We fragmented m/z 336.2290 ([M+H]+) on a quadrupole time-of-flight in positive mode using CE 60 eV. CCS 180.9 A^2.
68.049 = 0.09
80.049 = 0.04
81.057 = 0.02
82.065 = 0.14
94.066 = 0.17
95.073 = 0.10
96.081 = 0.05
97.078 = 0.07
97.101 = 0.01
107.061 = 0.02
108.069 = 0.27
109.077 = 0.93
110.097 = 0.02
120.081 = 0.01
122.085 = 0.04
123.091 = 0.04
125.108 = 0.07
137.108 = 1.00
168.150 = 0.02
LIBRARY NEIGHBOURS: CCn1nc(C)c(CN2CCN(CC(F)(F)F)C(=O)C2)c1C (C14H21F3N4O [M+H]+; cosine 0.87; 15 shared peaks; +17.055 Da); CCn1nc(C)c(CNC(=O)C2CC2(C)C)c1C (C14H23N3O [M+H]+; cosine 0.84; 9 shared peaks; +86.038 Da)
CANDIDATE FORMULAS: C11H29N9OS (+0.4 ppm), C18H29N3O3 (+2.5 ppm), C15H33N3O3S (-7.6 ppm), C18H32ClF2N (+7.7 ppm); 16 CHNOPSFCl formulas within 10 ppm
FORMULA: C18H29N3O3
FRAGMENTS: 137.108 C8H13N2+; 109.077 C6H9N2+; 108.069 C6H8N2+
RDBE: 6
SMILES: CCn1nc(C)c(CN(C)C(=O)C2(C(=O)O)C(C)(C)C2(C)C)c1C
